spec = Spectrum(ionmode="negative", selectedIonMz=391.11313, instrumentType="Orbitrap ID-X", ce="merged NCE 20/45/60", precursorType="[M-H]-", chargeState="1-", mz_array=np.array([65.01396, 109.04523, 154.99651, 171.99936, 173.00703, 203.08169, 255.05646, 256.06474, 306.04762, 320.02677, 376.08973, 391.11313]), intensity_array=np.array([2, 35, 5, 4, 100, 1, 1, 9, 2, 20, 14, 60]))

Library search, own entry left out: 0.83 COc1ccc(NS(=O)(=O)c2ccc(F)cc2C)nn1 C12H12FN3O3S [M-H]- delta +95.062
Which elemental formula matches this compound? C19H21FN2O4S
Which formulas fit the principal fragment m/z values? 376.08973 C18H17FN2O4S-; 320.02677 C14H9FN2O4S-; 256.06474 C11H14NO4S-; 109.04523 C7H6F-
double_bond_equivalents: 10
Any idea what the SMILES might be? c12ccc(NS(=O)(=O)c3ccc(F)cc3C)cc1N(C)C(=O)C(C)(C)CO2
